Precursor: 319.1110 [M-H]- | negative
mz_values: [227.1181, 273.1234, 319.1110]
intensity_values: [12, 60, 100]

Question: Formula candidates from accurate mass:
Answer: C17H21O4P (+1.7 ppm), C16H20N2O3S (-3.7 ppm), C14H19F3N2OS (+3.9 ppm); 28 CHNOPSFCl formulas within 5 ppm
Question: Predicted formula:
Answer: C16H20N2O3S
Question: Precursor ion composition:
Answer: C16H19N2O3S-
Question: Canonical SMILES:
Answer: c1cc(OCCC)c(C)cc1Cc1c(O)nc(SC)[nH]c1=O
Question: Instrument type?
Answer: Orbitrap ID-X
Question: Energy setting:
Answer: NCE 20%
